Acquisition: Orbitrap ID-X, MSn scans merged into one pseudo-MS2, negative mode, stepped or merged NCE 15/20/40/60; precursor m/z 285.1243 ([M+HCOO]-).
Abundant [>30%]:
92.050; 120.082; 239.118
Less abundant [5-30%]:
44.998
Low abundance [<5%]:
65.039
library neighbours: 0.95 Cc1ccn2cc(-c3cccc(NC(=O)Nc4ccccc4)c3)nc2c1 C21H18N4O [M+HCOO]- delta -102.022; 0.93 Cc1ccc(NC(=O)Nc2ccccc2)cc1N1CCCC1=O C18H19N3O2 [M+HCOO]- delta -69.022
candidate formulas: C15H16N2O (-0.7 ppm), C7H18ClFN6 (-1.9 ppm), C7H20N4O3S (+2.0 ppm), C10H16F4N2 (+4.7 ppm)
formula: C15H16N2O
rdbe: 9
name: INH14
smiles: CCc1ccc(NC(=O)Nc2ccccc2)cc1
